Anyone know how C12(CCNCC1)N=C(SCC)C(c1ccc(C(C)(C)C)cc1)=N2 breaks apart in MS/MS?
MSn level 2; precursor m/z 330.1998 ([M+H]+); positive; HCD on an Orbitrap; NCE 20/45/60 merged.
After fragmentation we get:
[57.070,8]
[82.065,6]
[160.112,14]
[171.092,4]
[183.092,9]
[212.118,19]
[225.138,4]
[227.154,71]
[231.095,4]
[239.154,4]
[240.162,6]
[241.170,4]
[246.118,4]
[258.118,3]
[259.126,3]
[268.181,34]
[269.189,35]
[272.146,8]
[330.200,100]
